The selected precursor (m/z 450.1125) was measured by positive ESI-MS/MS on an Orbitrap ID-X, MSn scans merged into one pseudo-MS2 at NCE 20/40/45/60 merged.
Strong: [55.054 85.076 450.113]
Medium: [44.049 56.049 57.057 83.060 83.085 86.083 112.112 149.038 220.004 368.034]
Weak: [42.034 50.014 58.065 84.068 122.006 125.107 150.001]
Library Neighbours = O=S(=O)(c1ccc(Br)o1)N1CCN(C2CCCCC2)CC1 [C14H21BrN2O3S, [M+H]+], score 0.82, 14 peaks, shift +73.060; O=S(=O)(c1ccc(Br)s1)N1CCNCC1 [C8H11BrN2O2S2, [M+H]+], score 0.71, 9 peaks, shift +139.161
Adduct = [M+H]+
Neutral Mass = 449.1055
Candidate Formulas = C18H22F3N3O3S2 (-0.5 ppm), C19H23F3NO4PS (+3.3 ppm), C12H19ClF3N7O6 (+3.3 ppm), C15H30Cl2N3O4PS (-4.3 ppm), C12H24F4NO10P (-4.8 ppm); 142 CHNOPSFCl formulas within 5 ppm
Formula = C18H22F3N3O3S2
Groups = tertiary amine; sulfonamide; piperazine; thiophene; trifluoromethyl
Name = 1-CYCLOHEXYL-4-({4-[5-(TRIFLUOROMETHYL)-1,2-OXAZOL-3-YL]THIOPHEN-2-YL}SULFONYL)PIPERAZINE
Smiles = FC(F)(F)c1cc(-c2csc(S(=O)(=O)N3CCN(C4CCCCC4)CC3)c2)no1
